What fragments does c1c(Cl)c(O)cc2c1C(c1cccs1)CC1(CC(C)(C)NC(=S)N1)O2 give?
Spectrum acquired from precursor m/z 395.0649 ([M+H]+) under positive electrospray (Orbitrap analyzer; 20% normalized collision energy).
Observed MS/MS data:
LARGE [above 30% of base peak] | 319.055 [C17H16ClO2S+],395.065 [C18H20ClN2O2S2+]
MEDIUM [5-30%] | 251.066 [C12H15N2S2+],238.992 [C11H8ClO2S+],157.079 [C7H13N2S+]
